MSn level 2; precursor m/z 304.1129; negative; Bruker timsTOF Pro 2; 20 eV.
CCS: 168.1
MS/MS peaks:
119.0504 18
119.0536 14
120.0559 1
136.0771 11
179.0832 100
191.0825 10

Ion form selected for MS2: [M-H]-
Elemental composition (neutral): C15H19N3O2S
What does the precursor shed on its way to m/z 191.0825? C5H7NS
Resolved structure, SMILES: Cc1cnc(CCNC(=O)NCCc2ccc(O)cc2)s1
